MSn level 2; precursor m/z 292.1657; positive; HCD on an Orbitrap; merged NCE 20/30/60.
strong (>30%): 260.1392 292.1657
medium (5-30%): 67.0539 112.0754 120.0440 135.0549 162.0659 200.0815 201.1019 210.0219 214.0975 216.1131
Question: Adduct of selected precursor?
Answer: [M+H]+
Question: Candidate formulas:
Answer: C15H21N3O3 (+0.5 ppm), C8H21N9OS (-1.9 ppm), C12H22FN3O4 (-3.5 ppm), C10H21F4N3O2 (+4.9 ppm); 7 CHNOPSFCl formulas within 5 ppm
Question: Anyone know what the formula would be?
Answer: C15H21N3O3
Question: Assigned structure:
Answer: COC1(CNc2cc(C)nc3onc(C)c23)CCOCC1
